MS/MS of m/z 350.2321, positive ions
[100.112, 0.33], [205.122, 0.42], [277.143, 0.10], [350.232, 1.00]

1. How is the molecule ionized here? [M+H]+
2. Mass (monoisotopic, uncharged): 349.2253
3. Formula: C20H31NO4
4. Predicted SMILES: CCN(CC)CCOC(=O)C1(c2ccc(OC)c(OC)c2)CCCC1
5. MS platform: Orbitrap ID-X
6. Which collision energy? NCE 20%
